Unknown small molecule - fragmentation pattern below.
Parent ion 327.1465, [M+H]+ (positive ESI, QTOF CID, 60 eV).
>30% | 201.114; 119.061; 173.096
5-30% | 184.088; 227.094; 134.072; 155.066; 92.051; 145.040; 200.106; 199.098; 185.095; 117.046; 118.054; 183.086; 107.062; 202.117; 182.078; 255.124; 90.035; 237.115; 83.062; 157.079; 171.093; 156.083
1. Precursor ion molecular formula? C17H19N4O3+
2. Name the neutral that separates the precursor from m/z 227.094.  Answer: C5H8O2
3. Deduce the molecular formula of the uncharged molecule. C17H18N4O3
4. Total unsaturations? 11
5. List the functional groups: carboxylic acid; amide; benzene ring
6. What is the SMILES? O=C(O)C1(C(=O)Nc2cccc(-c3nc(C4CC4)n[nH]3)c2)CCC1
